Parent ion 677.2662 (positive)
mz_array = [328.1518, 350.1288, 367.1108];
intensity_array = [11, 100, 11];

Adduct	[2M+Na]+
Formula	C18H18FN3O2
Instrument	Bruker timsTOF Pro 2
Collision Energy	20/40/60 eV combined
Ccs	245.8
